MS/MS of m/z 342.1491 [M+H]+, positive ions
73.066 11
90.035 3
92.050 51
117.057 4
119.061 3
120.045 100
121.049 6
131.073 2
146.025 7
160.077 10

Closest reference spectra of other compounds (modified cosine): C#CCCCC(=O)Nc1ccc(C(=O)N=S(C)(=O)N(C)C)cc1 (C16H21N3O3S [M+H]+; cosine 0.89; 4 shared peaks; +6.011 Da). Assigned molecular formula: C15H23N3O4S. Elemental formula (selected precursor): C15H24N3O4S+. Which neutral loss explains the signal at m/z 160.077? C5H14N2O3S. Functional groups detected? amide; methoxy; benzene ring. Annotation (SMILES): CCC(OC)C(=O)Nc1ccc(C(=O)N=S(C)(=O)N(C)C)cc1. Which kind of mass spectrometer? Bruker timsTOF Pro 2. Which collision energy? 60 eV. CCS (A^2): 187.0.
